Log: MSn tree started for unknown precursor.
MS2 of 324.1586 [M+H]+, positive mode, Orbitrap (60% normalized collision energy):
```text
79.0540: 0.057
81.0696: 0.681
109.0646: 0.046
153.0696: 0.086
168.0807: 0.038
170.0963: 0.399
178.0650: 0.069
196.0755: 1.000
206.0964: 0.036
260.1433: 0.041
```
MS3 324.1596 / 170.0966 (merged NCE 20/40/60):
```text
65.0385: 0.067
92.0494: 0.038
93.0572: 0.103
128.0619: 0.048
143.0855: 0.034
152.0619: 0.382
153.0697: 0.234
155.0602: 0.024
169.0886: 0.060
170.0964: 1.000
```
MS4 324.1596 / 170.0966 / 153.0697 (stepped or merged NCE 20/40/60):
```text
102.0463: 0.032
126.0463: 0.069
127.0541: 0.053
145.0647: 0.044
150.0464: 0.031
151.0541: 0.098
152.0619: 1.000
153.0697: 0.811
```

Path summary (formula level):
C20H22NO3+, minus C8H10O3 gives C12H12N+, minus H3N gives C12H9+
Formula	C20H21NO3
Smiles	O=C(O)C1CCCCC1C(=O)Nc1ccccc1-c1ccccc1
